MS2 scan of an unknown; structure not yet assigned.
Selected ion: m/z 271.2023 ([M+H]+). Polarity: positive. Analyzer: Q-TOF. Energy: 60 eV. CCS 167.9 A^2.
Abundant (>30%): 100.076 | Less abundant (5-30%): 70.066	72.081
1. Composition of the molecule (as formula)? C14H26N2O3
2. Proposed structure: CCCC1(CO)CCN(C(=O)CN2CCOCC2)C1
